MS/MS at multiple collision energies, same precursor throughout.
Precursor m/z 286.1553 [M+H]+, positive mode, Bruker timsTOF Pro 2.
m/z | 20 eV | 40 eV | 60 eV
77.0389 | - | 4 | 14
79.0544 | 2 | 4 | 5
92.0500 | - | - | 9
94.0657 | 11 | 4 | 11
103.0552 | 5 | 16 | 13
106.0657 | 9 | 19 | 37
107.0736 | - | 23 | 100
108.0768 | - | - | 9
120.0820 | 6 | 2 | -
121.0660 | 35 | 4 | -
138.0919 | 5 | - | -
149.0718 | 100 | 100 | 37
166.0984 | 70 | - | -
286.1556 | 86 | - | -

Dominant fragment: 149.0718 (C8H9N2O+) at low energy, 107.0736 (C7H9N+) at high energy.
{"formula": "C16H19N3O2", "smiles": "Cc1ccc(CNC(=O)NC(CO)c2ccccc2)cn1"}
